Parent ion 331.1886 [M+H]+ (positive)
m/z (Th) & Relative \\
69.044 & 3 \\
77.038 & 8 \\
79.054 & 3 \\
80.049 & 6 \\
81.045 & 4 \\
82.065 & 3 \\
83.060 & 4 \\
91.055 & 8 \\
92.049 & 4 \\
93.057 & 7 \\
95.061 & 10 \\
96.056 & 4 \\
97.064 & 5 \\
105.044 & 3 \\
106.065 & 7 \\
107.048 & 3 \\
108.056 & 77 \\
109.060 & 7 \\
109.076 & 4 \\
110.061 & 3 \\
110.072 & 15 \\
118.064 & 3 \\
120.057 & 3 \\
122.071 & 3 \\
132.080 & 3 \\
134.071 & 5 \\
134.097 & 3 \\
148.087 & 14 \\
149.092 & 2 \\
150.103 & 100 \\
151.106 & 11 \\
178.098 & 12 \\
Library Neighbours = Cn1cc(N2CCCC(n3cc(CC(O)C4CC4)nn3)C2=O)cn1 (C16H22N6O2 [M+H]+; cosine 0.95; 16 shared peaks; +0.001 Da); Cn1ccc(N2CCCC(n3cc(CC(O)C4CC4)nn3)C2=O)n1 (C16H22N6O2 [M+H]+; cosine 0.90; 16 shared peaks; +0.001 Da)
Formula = C16H22N6O2
Fragments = 178.098 C9H12N3O+, 150.103 C8H12N3+, 148.087 C8H10N3+, 110.072 C5H8N3+, 108.056 C5H6N3+
Rdbe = 9
Smiles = Cn1cc(N2CCCC(n3cc(CC4(O)CCC4)nn3)C2=O)cn1
Name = 3-{4-[(1-hydroxycyclobutyl)methyl]-1H-1,2,3-triazol-1-yl}-1-(1-methyl-1H-pyrazol-4-yl)piperidin-2-one
Instrument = Bruker timsTOF Pro 2
Collision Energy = 60 eV
Ccs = 185.1
